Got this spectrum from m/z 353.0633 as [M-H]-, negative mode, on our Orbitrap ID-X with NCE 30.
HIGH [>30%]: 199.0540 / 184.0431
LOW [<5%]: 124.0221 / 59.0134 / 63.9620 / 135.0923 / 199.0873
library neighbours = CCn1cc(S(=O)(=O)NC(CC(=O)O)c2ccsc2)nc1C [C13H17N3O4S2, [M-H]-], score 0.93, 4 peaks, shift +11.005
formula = C15H18N2O4S2
fragments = 199.0540 C8H11N2O2S-, 184.0431 C8H10NO2S-
smiles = CN(C)c1cccc(S(=O)(=O)NC(CC(=O)O)c2cccs2)c1
